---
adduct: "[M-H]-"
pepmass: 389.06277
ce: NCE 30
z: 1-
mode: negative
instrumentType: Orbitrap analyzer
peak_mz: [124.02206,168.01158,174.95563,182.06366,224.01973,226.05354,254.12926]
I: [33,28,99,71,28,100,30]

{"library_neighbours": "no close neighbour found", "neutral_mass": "390.0708", "formula": "C18H18N2O4S2", "precursor_ion": "C18H17N2O4S2-", "fragments": "226.05354 C10H12NO3S-; 224.01973 C10H10NOS2-; 182.06366 C9H12NOS-; 168.01158 C7H6NO2S-; 124.02206 C6H6NS-"}
